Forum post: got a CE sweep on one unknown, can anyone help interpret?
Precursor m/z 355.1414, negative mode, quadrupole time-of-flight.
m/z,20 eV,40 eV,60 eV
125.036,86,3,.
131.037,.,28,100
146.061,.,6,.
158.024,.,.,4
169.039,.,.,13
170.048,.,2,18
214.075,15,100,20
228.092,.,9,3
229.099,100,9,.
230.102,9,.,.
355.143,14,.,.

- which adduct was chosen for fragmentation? [M-H]-
- MolecularFormula: C18H20N4O4
- Candidate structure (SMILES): COc1ccc2[nH]c(C(=O)N3CC(C)OC(c4nc(C)no4)C3)cc2c1
